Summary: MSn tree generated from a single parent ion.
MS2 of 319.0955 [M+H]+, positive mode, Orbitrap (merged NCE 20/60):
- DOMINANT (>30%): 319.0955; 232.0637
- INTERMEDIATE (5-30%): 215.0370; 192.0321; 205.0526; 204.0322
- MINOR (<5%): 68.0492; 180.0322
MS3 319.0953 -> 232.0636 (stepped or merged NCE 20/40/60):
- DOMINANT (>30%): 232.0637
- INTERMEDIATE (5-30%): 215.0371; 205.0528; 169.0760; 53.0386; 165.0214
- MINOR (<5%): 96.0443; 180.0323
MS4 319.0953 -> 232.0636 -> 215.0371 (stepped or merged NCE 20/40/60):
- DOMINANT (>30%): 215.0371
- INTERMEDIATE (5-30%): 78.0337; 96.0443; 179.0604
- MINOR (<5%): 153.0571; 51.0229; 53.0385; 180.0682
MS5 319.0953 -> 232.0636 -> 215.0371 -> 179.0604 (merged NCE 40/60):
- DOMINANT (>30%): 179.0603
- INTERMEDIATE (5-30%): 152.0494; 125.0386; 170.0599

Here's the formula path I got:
C15H16ClN4O2+ -(C3H5NO2)-> C12H11ClN3+ -(H3N)-> C12H8ClN2+ -(ClH)-> C12H7N2+
1. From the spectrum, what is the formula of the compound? C15H15ClN4O2
2. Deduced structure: O=C1OCCN1C1CCN(c2ncnc3ccc(Cl)cc23)C1
